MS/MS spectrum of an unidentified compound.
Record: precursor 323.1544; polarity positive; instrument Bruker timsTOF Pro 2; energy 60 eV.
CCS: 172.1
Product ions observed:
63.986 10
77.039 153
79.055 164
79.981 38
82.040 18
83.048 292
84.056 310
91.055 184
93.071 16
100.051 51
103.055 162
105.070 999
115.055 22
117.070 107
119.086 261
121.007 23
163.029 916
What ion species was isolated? [M+H]+
Which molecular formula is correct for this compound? C15H22N4O2S
Which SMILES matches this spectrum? Cc1ccccc1C(NS(=O)(=O)c1cnnn1C)C(C)(C)C
Compound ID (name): N-[2,2-dimethyl-1-(2-methylphenyl)propyl]-1-methyl-1H-1,2,3-triazole-5-sulfonamide
